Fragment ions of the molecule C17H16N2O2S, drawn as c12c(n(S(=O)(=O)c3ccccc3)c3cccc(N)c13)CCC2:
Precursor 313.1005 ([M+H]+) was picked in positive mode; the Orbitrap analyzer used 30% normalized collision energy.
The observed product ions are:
| ProductMz | RelativeIntensity (%) | label |
| ----- | ----- | ----- |
| 141.0005 | 2 | C6H5O2S+ |
| 156.0807 | 6 | C11H10N+ |
| 171.0917 | 87 | C11H11N2+ |
| 172.0994 | 100 | C11H12N2+ |
| 313.1006 | 20 | C17H17N2O2S+ |
